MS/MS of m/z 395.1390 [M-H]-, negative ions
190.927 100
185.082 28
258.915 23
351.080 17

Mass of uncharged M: 396.1465
Formula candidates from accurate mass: C20H21ClN6O (-0.7 ppm), C12H24F4N4O4S (+2.1 ppm), C18H25N2O6P (+3.2 ppm); 69 CHNOPSFCl formulas within 5 ppm
Predicted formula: C20H21ClN6O
Annotate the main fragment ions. 185.082 C10H9N4-
The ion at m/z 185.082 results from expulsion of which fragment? C10H11ClN2O
IHD? 13
Enter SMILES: O=C(NCCn1nc(-c2cnccn2)cc1C1CC1)NCc1ccc(Cl)cc1
Instrument: Orbitrap ID-X
CE: NCE 15%
